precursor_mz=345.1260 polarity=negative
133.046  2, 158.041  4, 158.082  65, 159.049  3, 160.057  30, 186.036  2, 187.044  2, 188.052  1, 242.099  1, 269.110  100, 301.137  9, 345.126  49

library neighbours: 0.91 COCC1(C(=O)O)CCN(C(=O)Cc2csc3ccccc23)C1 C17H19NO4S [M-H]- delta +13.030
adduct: [M-H]-
neutral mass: 346.1329
formula: C18H19FN2O4
fragments: 301.137 C17H18FN2O2-; 269.110 C16H14FN2O-; 160.057 C10H7FN-; 158.082 C7H12NO3-; 158.041 C10H5FN-
groups: carboxylic acid; amide; methoxy; benzene ring; pyrrolidine; aryl fluoride
smiles: COCC1(C(=O)O)CCN(C(=O)c2c[nH]cc2-c2ccc(F)cc2)C1
instrument: Bruker timsTOF Pro 2
collision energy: 20/40/60 eV combined
ccs: 186.3
